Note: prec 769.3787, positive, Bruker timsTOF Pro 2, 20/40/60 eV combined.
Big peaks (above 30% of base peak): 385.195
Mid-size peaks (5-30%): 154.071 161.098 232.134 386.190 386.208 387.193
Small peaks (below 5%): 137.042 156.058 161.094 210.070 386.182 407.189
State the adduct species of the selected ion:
[2M+H]+
What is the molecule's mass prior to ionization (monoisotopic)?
384.1871
Precursor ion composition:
C44H57N4O4S2+
Annotated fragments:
385.195 C22H29N2O2S+, 232.134 C14H18NO2+
Neutral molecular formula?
C22H28N2O2S
Double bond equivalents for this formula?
10
Write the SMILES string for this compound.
CC(C)(C)c1ccc(C(=O)NCCC(=O)N2CCCC2c2cccs2)cc1
